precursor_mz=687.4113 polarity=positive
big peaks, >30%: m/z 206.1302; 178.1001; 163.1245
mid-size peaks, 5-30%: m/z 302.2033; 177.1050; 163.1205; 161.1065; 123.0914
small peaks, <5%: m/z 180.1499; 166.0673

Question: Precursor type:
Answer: [2M+H]+
Question: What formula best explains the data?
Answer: C18H25N5O2
Question: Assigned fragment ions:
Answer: 206.1302 C11H16N3O+, 163.1245 C10H15N2+, 161.1065 C10H13N2+, 123.0914 C7H11N2+
Question: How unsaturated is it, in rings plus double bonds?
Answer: 9
Question: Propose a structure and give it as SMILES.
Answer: CCn1cc(C2CCN(C(=O)Nc3c(C)noc3C3CC3)CC2)cn1
Question: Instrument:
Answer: Bruker timsTOF Pro 2
Question: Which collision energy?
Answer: 60 eV
Question: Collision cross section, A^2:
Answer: 270.8
